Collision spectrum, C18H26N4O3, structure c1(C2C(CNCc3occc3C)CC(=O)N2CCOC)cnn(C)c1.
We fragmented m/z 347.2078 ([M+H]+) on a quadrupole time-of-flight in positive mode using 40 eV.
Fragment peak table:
95.050:100 [C6H7O+]  121.076:5 [C7H9N2+]  142.087:5 [C7H12NO2+]  149.071:3 [C8H9N2O+]  192.114:6 [C10H14N3O+]  224.139:3 [C11H18N3O2+]
CCS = 183.8
